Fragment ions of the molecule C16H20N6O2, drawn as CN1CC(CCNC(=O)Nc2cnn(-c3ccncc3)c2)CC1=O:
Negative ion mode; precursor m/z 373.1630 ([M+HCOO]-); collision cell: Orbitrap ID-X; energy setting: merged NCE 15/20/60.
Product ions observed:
44.9978:6 131.0483:3[C7H5N3-] 132.0562:26[C7H6N3-] 159.0677:60[C8H7N4-] 185.0469:3[C9H5N4O-] 327.1573:100[C16H19N6O2-]
